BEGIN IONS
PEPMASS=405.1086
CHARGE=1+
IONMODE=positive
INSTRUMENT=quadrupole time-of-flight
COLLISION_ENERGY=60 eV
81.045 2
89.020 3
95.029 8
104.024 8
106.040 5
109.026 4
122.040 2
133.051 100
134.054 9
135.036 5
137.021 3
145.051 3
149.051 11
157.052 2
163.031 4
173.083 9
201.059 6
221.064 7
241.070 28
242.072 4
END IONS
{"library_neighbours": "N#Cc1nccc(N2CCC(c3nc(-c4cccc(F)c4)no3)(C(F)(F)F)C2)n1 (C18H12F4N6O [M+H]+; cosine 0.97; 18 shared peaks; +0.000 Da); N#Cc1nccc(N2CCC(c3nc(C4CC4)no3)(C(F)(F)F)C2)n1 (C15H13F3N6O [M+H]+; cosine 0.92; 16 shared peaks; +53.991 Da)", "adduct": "[M+H]+", "formula": "C18H12F4N6O", "smiles": "N#Cc1nccc(N2CCC(c3nc(-c4ccc(F)cc4)no3)(C(F)(F)F)C2)n1"}
